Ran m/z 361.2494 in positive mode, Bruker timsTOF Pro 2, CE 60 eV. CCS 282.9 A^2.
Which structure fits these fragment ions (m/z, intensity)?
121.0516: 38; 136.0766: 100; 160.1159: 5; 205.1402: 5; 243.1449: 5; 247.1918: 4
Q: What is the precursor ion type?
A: [M+H]+
Q: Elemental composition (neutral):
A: C21H32N2O3
Q: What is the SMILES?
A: Cc1cccc(CC(=O)N2CC(C)C(C)(CNC(=O)OC(C)(C)C)C2)c1
Q: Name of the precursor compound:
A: tert-butyl N-{[(3R,4S)-3,4-dimethyl-1-[2-(3-methylphenyl)acetyl]pyrrolidin-3-yl]methyl}carbamate
